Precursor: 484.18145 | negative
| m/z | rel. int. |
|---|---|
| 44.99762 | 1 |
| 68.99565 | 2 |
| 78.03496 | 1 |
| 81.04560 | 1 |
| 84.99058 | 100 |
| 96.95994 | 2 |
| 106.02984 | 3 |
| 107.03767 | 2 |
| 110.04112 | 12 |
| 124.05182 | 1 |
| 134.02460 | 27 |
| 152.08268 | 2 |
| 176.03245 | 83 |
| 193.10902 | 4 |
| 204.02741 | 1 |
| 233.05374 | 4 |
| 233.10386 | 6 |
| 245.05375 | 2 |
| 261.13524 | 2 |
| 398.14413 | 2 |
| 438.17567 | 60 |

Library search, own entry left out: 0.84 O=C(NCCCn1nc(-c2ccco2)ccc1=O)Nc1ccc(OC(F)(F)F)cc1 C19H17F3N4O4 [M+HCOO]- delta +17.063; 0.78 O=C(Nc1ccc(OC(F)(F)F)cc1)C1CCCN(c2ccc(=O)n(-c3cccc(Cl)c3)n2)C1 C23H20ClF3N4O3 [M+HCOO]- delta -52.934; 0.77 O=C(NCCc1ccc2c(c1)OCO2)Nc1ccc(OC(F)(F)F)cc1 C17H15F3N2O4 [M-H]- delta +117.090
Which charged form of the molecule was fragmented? [M+HCOO]-
Candidate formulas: C20H24F3N5O3 (+0.3 ppm), C26H25N5S (+0.4 ppm), C23H23F2N5O2 (+2.9 ppm); 77 CHNOPSFCl formulas within 5 ppm
Q: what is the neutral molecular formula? C20H24F3N5O3
Main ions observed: 438.17567 C20H23F3N5O3-; 233.10386 C11H13N4O2-; 176.03245 C7H5F3NO-; 134.02460 C7H4NO2-; 84.99058 CF3O-
2D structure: Cn1nc(C2CCN(CC(=O)Nc3ccc(OC(F)(F)F)cc3)CC2)n(C2CC2)c1=O
Instrument: Orbitrap ID-X, MSn scans merged into one pseudo-MS2
Energy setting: NCE 15/20/40/60 merged
